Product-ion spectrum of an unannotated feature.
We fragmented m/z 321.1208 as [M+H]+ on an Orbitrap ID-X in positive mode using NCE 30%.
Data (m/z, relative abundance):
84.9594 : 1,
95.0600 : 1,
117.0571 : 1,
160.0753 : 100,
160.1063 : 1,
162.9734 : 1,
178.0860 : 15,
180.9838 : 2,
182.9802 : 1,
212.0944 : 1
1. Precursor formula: C17H16F3N2O+
2. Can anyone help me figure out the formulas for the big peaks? 160.0753 C10H10NO+
3. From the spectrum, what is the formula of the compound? C17H15F3N2O
4. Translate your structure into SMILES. CC1(C)Nc2ccccc2C(=O)N1c1cccc(C(F)(F)F)c1
